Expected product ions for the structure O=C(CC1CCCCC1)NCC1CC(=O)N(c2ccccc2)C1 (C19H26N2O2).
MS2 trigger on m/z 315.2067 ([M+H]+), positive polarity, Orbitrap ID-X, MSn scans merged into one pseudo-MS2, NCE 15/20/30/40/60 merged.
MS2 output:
315.2068 (320) [C19H27N2O2+], 191.1177 (1000) [C11H15N2O+], 174.0912 (411) [C11H12NO+], 144.0805 (58) [C10H10N+], 120.0442 (41) [C7H6NO+], 106.0650 (137) [C7H8N+], 98.0598 (472) [C5H8NO+], 97.1008 (103) [C7H13+], 95.0491 (40) [C6H7O+], 94.0650 (47) [C6H8N+], 93.0572 (67) [C6H7N+], 77.0385 (39) [C6H5+], 70.0650 (39) [C4H8N+], 55.0540 (315) [C4H7+], 55.0178 (213) [C3H3O+], 44.0494 (39) [C2H6N+]
